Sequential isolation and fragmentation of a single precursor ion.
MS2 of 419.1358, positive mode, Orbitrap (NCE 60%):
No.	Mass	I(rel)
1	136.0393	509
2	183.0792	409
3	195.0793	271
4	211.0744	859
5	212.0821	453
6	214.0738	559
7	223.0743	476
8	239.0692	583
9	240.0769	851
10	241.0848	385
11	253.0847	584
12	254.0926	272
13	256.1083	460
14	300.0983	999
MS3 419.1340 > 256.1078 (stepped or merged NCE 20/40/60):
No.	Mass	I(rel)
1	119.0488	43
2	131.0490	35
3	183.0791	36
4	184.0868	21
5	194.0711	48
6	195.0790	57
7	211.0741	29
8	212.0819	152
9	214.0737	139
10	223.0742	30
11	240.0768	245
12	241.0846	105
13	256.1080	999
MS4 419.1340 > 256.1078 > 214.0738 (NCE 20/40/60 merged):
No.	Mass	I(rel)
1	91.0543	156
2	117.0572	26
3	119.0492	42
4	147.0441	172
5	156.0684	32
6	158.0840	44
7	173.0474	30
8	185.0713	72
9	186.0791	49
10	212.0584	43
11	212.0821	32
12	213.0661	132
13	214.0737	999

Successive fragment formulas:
C22H19N4O5+ -(C8H5NO3)-> C14H14N3O2+ -(C2H4N)-> C12H10N2O2+
ADDUCT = [M+H]+
FORMULA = C22H18N4O5
SMILES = c1(C(=O)Nc2ccc3c(c2)OCO3)cc2nccc(-c3ccc(OC)c(OC)c3)n2n1
NAME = N-(2H-1,3-BENZODIOXOL-5-YL)-7-(3,4-DIMETHOXYPHENYL)PYRAZOLO[1,5-A]PYRIMIDINE-2-CARBOXAMIDE
